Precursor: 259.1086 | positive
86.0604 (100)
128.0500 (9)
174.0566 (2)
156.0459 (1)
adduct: [M+H]+
formula: C14H14N2O3
fragments: 128.0500 C9H6N+, 86.0604 C4H8NO+
rdbe: 9
smiles: O=C(OCCCC(N)=O)c1nccc2ccccc12
instrument: Bruker timsTOF Pro 2
collision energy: 20/40/60 eV combined
ccs: 152.1
